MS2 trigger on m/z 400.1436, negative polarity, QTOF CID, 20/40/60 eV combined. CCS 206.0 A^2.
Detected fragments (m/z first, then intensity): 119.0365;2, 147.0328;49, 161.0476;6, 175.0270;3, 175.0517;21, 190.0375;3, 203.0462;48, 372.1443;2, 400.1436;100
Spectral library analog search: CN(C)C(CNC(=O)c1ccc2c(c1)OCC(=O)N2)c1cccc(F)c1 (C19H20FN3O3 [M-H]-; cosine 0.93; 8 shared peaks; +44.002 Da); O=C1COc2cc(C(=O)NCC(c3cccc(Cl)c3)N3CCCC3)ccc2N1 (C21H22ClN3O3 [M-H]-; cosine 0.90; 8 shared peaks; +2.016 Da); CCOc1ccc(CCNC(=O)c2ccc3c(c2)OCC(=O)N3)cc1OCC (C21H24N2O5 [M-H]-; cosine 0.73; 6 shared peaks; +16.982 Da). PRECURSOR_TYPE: [M-H]-. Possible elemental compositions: C21H24ClN3O3 (+0.6 ppm), C22H19F4N3 (-1.6 ppm), C13H29Cl2N7OS (-5.6 ppm); 120 CHNOPSFCl formulas within 10 ppm. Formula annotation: C21H24ClN3O3. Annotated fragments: 203.0462 C10H7N2O3-; 175.0517 C9H7N2O2-. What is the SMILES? CCN(CC)C(CNC(=O)c1ccc2c(c1)OCC(=O)N2)c1ccccc1Cl.
